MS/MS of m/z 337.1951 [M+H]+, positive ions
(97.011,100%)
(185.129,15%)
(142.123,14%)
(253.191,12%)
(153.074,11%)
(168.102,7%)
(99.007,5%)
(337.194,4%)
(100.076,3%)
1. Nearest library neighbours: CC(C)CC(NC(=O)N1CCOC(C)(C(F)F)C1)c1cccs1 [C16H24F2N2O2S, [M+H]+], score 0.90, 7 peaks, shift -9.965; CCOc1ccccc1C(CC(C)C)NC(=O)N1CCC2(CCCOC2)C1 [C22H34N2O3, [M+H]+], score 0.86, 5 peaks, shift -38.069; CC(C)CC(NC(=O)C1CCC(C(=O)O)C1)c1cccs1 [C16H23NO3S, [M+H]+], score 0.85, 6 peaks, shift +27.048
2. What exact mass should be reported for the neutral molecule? 336.1871
3. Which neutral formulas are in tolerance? C18H28N2O2S (+2.0 ppm), C13H23F3N6O (-2.1 ppm), C15H24N6O3 (-9.4 ppm), C8H23F3N8O3 (+9.8 ppm); 33 CHNOPSFCl formulas within 10 ppm
4. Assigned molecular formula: C18H28N2O2S
5. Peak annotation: 253.191 C14H25N2O2+, 185.129 C9H17N2O2+, 168.102 C9H14NO2+, 153.074 C9H13S+, 142.123 C8H16NO+, 97.011 C5H5S+
6. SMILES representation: C(CC(C)C)(NC(=O)N1CCOC(C)(C2CC2)C1)c1cccs1
7. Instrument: Bruker timsTOF Pro 2
8. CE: 20/40/60 eV combined
9. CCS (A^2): 183.9
